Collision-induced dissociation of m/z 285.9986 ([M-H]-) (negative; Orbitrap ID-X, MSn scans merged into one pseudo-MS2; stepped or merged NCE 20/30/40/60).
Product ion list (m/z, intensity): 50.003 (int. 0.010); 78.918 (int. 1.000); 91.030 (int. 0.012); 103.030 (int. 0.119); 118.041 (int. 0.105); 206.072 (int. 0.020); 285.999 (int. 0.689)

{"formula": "C13H10BrN3", "diagnostic_ions": "78.918 = bromide", "smiles": "N#Cc1ccc(NCc2cccc(Br)c2)cn1"}
